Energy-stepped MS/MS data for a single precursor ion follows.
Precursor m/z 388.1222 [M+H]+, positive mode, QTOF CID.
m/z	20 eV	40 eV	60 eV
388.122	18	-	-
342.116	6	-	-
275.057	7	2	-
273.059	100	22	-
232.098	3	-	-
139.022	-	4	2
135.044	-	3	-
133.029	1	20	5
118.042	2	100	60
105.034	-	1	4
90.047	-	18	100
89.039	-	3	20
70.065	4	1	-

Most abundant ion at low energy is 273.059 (C15H13O3S+); at high energy it is 90.047 (C7H6+).
{"fragments": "273.059 C15H13O3S+, 118.042 C8H6O+, 90.047 C7H6+, 89.039 C7H5+", "formula": "C20H21NO5S", "smiles": "c1cc(S(=O)(=O)Cc2ccc(C(=O)N3CCCC3C(=O)O)cc2)ccc1C", "name": "(2R)-1-{4-[(4-methylbenzenesulfonyl)methyl]benzoyl}pyrrolidine-2-carboxylic acid"}
